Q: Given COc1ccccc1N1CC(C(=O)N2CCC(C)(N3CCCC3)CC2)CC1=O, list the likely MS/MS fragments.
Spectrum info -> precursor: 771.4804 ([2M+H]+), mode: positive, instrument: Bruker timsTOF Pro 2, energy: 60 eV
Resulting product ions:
above 30% of base peak | 136.076 [C8H10NO+], 180.103 [C10H14NO2+], 315.172 [C18H23N2O3+], 386.244 [C22H32N3O3+]
5-30% | 72.081 [C4H10N+], 84.081 [C5H10N+], 247.106 [C13H15N2O3+]
below 5% | 251.176 [C14H23N2O2+], 316.166 [C17H22N3O3+], 316.181
CCS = 275.8
